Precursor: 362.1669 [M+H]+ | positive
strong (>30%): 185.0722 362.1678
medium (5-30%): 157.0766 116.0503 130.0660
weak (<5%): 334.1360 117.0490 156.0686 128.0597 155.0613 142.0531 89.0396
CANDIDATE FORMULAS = C13H23N5O7 (-0.3 ppm), C22H20FN3O (+1.6 ppm), C11H23ClF3N7O (-2.3 ppm), C25H19N3 (+4.8 ppm), C12H28ClN3O7 (-5.4 ppm); 65 CHNOPSFCl formulas within 10 ppm
FORMULA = C22H20FN3O
GROUPS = amide; benzene ring; pyrazole; aryl fluoride
SMILES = Cc1ccn(-c2ccc(C(=O)N3CC4(CCC4)c4c(F)cccc43)cc2)n1
INSTRUMENT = Bruker timsTOF Pro 2
COLLISION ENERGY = 20/40/60 eV combined
CCS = 191.3
